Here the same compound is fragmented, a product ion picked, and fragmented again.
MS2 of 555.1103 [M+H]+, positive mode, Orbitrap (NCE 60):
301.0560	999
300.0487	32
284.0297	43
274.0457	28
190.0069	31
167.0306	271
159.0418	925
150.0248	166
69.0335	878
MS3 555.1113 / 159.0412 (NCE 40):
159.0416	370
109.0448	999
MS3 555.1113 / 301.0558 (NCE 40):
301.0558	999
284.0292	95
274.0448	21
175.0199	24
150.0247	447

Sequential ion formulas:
C27H19F4N4O3S+, minus C19H13FN4O3S gives C8H6F3+
C27H19F4N4O3S+, minus C13H9F3O2 gives C14H10FN4OS+
Q: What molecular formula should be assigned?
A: C27H18F4N4O3S
Q: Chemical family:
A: Organic oxygen compounds > Organooxygen compounds > Ethers
Q: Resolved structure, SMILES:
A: N#Cc1c(Oc2ccc(F)c(NC(=O)Cc3cccc(C(F)(F)F)c3)c2)ccc2nc(NC(=O)C3CC3)sc12
